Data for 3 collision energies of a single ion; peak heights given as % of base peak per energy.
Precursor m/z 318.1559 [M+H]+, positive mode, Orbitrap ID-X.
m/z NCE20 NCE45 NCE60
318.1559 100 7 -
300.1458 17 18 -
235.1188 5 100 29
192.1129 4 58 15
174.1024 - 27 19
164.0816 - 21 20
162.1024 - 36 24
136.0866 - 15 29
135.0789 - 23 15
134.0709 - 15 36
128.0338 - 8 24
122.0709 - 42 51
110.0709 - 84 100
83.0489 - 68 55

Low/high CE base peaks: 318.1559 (C15H20N5O3+) / 110.0709 (C5H8N3+).
Q: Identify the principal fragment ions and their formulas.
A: 300.1458 C15H18N5O2+; 235.1188 C11H15N4O2+; 192.1129 C10H14N3O+; 174.1024 C10H12N3+; 164.0816 C8H10N3O+; 162.1024 C9H12N3+; 136.0866 C7H10N3+; 135.0789 C7H9N3+
Q: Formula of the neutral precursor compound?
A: C15H19N5O3
Q: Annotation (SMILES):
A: Cc1nccc(NC2COCCC2NC(=O)c2cc(C)on2)n1
Q: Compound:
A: 5-methyl-N-[(3S,4S)-3-[(2-methylpyrimidin-4-yl)amino]oxan-4-yl]-1,2-oxazole-3-carboxamide
